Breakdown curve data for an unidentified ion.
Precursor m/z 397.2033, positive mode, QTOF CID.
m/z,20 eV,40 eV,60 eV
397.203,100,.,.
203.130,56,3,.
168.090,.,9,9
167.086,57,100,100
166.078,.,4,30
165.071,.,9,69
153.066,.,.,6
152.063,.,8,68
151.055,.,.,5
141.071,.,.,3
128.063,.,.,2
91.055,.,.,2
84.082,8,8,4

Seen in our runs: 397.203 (C25H25N4O+) tops the low-energy scan, 167.086 (C13H11+) tops the high-energy scan.
ADDUCT: [M+H]+
FRAGMENTS: 203.130 C11H15N4+, 167.086 C13H11+, 166.078 C13H10+, 165.071 C13H9+
FORMULA: C25H24N4O
SMILES: N#Cc1ccc(NC2CCN(C(=O)C(c3ccccc3)c3ccccc3)CC2)nc1
